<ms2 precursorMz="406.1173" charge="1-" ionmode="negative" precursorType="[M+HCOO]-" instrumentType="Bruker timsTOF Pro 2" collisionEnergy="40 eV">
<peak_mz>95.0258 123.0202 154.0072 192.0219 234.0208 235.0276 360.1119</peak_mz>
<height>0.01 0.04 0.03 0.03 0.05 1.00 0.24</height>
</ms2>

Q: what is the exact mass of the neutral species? 361.1193. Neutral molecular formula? C18H20ClN3O3. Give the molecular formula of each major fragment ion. 360.1119 C18H19ClN3O3-; 235.0276 C11H8ClN2O2-; 123.0202 C5H3N2O2-. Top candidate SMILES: CC(C)N1CC(NC(=O)Cc2coc(-c3ccc(Cl)cc3)n2)CC1=O.
